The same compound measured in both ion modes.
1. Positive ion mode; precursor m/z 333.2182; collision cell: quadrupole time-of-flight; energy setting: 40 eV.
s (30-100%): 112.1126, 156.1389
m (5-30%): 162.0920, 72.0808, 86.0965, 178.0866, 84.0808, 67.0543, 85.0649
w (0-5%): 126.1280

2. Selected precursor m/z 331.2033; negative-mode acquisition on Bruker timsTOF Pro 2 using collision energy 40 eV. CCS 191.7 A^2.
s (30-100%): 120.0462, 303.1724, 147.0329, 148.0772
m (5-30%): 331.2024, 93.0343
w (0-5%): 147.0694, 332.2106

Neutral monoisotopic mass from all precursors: 332.2109 from 333.2182 as [M+H]+, 332.2106 from 331.2033 as [M-H]-.
1. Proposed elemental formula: C19H28N2O3
2. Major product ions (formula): from the [M+H]+ precursor, 162.0920 C10H12NO+, 156.1389 C9H18NO+, 112.1126 C7H14N+, 86.0965 C5H12N+, 72.0808 C4H10N+
3. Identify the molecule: N-(3,4-dihydro-2H-1-benzopyran-6-yl)-3-methyl-2-[(oxan-4-yl)amino]butanamide
4. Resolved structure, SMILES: CC(C)C(NC1CCOCC1)C(=O)Nc1ccc2c(c1)CCCO2
